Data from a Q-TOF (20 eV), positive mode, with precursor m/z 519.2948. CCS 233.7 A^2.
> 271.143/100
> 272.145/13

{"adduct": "[2M+Na]+", "formula": "C14H20N2O2", "precursor_ion": "C28H40N4NaO4+", "fragments": "271.143 C14H20N2NaO2+"}
